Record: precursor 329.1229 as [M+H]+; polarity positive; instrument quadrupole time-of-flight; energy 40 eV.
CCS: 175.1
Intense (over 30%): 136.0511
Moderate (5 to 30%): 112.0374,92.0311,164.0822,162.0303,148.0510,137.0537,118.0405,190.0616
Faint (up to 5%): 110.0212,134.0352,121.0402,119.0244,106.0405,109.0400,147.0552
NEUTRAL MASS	328.1147
FORMULA	C14H15F3N4O2
FRAGMENTS	164.0822 C8H10N3O+; 162.0303 C7H4N3O2+; 136.0511 C6H6N3O+; 112.0374 C3H5F3N+; 92.0311 C3H4F2N+
SMILES	CCOc1ncccc1-c1noc(C2CN(CC(F)(F)F)C2)n1
NAME	2-ethoxy-3-{5-[1-(2,2,2-trifluoroethyl)azetidin-3-yl]-1,2,4-oxadiazol-3-yl}pyridine
